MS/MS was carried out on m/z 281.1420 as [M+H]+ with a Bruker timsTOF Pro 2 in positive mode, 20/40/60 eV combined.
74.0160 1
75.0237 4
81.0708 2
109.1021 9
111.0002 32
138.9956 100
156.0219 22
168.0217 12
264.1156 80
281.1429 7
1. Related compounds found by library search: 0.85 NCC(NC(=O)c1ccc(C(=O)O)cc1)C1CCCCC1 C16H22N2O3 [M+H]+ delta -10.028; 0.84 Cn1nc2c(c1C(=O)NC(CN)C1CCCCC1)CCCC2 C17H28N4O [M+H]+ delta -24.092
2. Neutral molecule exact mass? 280.1342
3. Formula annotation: C15H21ClN2O
4. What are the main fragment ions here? 264.1156 C15H19ClNO+, 138.9956 C7H4ClO+, 111.0002 C6H4Cl+
5. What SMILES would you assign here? NC1(CNC(=O)c2ccccc2Cl)CCCCCC1
